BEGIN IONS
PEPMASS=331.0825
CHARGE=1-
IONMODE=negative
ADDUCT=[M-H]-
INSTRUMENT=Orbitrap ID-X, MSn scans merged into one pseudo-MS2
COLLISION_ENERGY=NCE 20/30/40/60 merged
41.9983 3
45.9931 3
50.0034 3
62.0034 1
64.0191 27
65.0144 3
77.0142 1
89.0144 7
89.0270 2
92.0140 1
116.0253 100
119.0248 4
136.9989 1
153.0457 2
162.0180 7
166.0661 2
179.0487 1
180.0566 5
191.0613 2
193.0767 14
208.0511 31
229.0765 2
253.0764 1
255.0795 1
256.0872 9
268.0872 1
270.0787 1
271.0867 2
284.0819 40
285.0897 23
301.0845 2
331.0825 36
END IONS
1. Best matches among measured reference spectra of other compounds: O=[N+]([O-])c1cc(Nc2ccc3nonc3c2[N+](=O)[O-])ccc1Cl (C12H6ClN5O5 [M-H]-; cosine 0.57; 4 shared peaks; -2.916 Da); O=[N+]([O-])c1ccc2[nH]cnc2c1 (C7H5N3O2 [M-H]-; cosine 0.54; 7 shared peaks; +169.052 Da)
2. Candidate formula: C18H12N4O3
3. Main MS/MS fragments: 285.0897 C18H11N3O-; 284.0819 C18H10N3O-; 256.0872 C17H10N3-; 208.0511 C12H6N3O-; 180.0566 C11H6N3-; 162.0180 C6H2N4O2-; 116.0253 C6H2N3-; 89.0144 C5HN2-
4. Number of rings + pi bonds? 15
5. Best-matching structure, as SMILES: O=[N+]([O-])c1ccc(Nc2ccccc2-c2ccccc2)c2nonc12
6. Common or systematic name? 10074-G5
